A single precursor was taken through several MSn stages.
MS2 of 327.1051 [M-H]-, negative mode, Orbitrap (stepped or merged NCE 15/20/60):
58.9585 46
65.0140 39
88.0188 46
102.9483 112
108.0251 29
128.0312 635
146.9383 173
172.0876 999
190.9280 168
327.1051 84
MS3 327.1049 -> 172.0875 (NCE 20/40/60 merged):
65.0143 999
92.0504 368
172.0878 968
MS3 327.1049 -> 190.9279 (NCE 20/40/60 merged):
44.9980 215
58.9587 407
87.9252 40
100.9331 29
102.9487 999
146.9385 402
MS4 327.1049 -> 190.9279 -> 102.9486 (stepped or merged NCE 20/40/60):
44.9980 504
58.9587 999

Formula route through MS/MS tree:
C17H13F2N4O- -(C7H3F2NO)-> C10H10N3-
{"formula": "C17H14F2N4O", "smiles": "Cc1cc(NC(=O)Nc2ccc(F)c(F)c2)n(-c2ccccc2)n1"}
